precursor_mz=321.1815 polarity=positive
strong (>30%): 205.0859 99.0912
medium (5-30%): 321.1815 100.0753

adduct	[M+H]+
formula	C17H24N2O4
groups	amide; methoxy; benzene ring
smiles	C=CCc1cc(C(=O)NCCCC(=O)NC)cc(OC)c1OC
instrument	Orbitrap ID-X
collision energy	NCE 15%
